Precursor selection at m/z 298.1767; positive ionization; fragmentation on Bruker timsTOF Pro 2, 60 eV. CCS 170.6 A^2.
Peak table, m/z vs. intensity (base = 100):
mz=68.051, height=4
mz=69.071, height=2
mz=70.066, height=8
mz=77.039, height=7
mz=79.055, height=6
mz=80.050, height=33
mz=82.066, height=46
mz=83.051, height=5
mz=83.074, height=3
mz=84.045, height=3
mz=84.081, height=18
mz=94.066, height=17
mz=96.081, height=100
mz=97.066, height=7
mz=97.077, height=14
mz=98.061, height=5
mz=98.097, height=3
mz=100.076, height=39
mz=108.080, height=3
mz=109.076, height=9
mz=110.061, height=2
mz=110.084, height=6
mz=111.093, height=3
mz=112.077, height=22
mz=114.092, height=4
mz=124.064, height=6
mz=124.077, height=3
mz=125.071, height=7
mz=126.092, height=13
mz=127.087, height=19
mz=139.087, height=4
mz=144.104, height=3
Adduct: [M+H]+
Formula: C14H23N3O4
Smiles: Cc1nn(C)c(C)c1OCC(=O)N1CCCC(O)(CO)C1
